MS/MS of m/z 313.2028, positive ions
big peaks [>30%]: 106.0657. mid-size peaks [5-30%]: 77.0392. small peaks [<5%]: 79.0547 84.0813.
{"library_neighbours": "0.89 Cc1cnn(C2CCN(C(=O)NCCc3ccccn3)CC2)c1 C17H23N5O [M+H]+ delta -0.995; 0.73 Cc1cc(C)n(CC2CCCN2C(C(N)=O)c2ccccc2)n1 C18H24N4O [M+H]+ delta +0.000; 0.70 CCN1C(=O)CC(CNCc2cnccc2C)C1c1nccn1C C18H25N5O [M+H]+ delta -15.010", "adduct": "[M+H]+", "formula": "C18H24N4O", "fragments": "106.0657 C7H8N+, 84.0813 C5H10N+, 77.0392 C6H5+", "smiles": "CC(=O)Nc1ccc(CN2CCCC(n3cc(C)cn3)C2)cc1", "instrument": "Bruker timsTOF Pro 2", "collision_energy": "60 eV", "ccs": "180.6"}
